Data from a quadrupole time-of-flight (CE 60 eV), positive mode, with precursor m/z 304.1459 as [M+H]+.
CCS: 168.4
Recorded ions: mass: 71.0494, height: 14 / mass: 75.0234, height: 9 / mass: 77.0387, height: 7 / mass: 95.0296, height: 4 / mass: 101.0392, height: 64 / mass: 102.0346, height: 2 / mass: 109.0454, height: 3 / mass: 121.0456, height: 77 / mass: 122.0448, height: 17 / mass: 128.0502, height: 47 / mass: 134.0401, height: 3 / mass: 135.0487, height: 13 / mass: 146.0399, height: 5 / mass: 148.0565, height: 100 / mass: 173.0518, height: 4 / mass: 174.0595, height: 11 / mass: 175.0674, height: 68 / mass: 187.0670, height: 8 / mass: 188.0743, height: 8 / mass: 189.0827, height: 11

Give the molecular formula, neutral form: C16H18FN3O2. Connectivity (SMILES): Cc1nccn1-c1ccc(F)cc1CNC(=O)C1CCCO1. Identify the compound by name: N-{[5-fluoro-2-(2-methyl-1H-imidazol-1-yl)phenyl]methyl}oxolane-2-carboxamide.
